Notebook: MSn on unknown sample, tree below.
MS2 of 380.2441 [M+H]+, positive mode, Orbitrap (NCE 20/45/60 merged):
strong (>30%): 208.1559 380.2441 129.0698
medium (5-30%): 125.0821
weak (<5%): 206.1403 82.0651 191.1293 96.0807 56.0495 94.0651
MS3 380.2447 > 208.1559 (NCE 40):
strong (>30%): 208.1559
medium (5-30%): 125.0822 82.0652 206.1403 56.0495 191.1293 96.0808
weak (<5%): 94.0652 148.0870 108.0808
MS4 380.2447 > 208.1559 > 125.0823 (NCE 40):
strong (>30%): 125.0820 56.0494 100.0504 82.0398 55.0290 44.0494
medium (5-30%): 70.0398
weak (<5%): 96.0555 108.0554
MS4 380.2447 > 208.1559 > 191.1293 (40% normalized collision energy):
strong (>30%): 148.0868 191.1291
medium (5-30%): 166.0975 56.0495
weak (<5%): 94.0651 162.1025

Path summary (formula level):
C22H30N5O+ -(C12H12O)-> C10H18N5+ -(C5H9N)-> C5H9N4+
C22H30N5O+ -(C12H12O)-> C10H18N5+ -(H3N)-> C10H15N4+
Q: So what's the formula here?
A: C22H29N5O
Q: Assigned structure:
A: O=C(CC1CCc2ccccc2C1)N1CCC(c2nnc3n2CCNC3)CC1
